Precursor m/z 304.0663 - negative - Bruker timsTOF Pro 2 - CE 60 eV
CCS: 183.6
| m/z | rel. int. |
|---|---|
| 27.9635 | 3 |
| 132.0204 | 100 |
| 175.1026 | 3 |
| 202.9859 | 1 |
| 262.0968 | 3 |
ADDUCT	[M-H]-
FORMULA	C15H13ClFN3O
FRAGMENTS	132.0204 C6H2N3O-
GROUPS	amide; benzene ring; pyrimidine; aryl fluoride; aryl chloride
SMILES	n1cc(NC(=O)c2cc(F)ccc2Cl)cnc1CC1CC1
